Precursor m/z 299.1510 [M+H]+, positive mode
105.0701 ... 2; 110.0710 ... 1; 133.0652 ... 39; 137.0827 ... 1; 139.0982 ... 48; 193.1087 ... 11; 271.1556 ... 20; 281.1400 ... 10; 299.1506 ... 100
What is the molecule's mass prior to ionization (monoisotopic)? 298.1430
Best-fit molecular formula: C16H18N4O2
Annotate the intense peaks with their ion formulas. 281.1400 C16H17N4O+; 271.1556 C15H19N4O+; 193.1087 C9H13N4O+; 139.0982 C6H11N4+; 133.0652 C9H9O+
Write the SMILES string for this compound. O=C(C1CCc2ccccc2O1)N1CCC(c2nnc[nH]2)C1
Instrument: Bruker timsTOF Pro 2
CE: 20 eV
CCS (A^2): 169.8
